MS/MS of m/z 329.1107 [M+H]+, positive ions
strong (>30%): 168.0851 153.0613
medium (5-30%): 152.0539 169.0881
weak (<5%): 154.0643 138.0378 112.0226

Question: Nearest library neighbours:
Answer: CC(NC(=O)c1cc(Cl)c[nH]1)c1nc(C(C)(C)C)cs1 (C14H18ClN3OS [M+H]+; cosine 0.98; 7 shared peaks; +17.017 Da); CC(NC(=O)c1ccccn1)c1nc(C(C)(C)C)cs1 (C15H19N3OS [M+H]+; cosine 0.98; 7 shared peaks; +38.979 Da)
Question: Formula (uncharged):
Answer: C13H20N4O2S2
Question: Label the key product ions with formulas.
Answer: 168.0851 C9H14NS+; 153.0613 C8H11NS+; 152.0539 C8H10NS+
Question: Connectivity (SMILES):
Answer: CC(NS(=O)(=O)c1cnn(C)c1)c1nc(C(C)(C)C)cs1
Question: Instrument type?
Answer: Bruker timsTOF Pro 2
Question: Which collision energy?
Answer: 40 eV
Question: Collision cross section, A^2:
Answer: 174.6
